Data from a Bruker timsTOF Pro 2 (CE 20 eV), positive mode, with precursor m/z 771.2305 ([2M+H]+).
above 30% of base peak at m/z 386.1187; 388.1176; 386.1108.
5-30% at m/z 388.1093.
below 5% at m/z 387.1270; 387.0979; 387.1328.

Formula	C19H17ClFN5O
Groups	amide, secondary amine, benzene ring, aryl fluoride, aryl chloride
Smiles	c1(CNC(=O)c2nnn(-c3ccc(Cl)cc3F)c2C)ccc2c(c1)CNC2
